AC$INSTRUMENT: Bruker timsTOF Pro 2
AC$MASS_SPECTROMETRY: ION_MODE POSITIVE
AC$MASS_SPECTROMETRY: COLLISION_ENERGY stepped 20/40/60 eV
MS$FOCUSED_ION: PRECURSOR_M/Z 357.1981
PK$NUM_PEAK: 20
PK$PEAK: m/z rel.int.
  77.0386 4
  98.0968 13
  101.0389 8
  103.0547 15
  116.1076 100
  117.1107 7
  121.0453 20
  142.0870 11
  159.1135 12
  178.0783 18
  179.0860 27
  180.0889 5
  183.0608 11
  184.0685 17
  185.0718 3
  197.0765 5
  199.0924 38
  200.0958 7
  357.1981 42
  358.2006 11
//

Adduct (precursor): [M+H]+
What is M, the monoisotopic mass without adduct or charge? 356.1900
What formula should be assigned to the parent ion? C21H26FN2O2+
Single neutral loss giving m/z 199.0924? C7H14N2O2
Which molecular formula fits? C21H25FN2O2
Functional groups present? alcohol; urea; benzene ring; piperidine; aryl fluoride
Elucidated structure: O=C(NC(Cc1ccccc1)c1ccccc1F)N1CCC(CO)CC1
